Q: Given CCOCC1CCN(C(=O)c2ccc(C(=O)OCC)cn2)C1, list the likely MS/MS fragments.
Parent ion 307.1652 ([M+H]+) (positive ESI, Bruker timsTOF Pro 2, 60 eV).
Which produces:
peak_mz   Abund
67.055    0.268
69.070    0.233
78.034    0.625
80.050    0.178
82.065    0.282
83.049    0.338
84.081    1.000
85.065    0.473
98.061    0.167
100.077   0.271
106.030   0.172
110.061   0.179
112.076   0.346
126.092   0.127
128.072   0.685
156.102   0.083
CCS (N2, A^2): 177.5
